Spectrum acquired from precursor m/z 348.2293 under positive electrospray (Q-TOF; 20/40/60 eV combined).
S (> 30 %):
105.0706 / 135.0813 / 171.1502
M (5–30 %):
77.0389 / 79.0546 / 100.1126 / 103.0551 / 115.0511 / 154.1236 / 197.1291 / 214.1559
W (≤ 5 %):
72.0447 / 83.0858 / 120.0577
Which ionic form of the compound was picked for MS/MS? [M+H]+
What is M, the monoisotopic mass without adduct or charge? 347.2209
Formulas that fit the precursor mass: C12H29N9OS (+1.3 ppm), C19H29N3O3 (+3.3 ppm), C13H30N7O2P (+6.2 ppm), C19H32ClF2N (+8.3 ppm); 19 CHNOPSFCl formulas within 10 ppm
Identify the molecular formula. C19H29N3O3
Assign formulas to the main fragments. 171.1502 C9H19N2O+, 135.0813 C9H11O+, 105.0706 C8H9+
Write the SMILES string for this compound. COc1ccccc1C(C)NC(=O)NCCC(=O)NC1CCCCC1
What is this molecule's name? N-cyclohexyl-3-({[1-(2-methoxyphenyl)ethyl]carbamoyl}amino)propanamide
